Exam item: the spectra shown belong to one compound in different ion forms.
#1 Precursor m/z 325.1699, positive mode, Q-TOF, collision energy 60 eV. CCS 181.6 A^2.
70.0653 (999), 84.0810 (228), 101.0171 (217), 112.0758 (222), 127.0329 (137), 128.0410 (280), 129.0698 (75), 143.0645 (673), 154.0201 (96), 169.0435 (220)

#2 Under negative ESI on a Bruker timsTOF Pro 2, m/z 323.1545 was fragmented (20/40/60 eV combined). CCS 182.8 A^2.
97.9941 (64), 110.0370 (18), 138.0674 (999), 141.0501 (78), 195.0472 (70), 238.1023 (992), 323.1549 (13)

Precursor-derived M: 324.1626 from 325.1699 as [M+H]+; 324.1618 from 323.1545 as [M-H]-.
Give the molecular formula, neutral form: C15H24N4O2S. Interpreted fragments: from the [M+H]+ precursor, 143.0645 C6H11N2S+, 128.0410 C5H8N2S+, 112.0758 C6H10NO+, 84.0810 C5H10N+, 70.0653 C4H8N+. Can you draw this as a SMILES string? n1cc(C(C)C)sc1NC(=O)C1CCCN1C(=O)NC(C)C.
